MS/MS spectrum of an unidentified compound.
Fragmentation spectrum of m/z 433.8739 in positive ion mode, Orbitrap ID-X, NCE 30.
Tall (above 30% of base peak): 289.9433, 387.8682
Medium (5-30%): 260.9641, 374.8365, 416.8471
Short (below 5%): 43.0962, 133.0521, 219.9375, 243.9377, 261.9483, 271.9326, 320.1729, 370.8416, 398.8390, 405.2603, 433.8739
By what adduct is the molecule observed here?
[M+H]+
m/z 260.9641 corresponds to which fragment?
C8H8INO+
Losses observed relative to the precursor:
H3N (ammonia) to 416.8471, CH2O2 (formic acid (or H2O + CO)) to 387.8682
Predicted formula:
C9H9I2NO3
What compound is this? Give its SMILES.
NC(Cc1cc(I)c(O)c(I)c1)C(=O)O
Chemical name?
3,5-Diiodo-L-tyrosine
Which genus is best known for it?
Homo
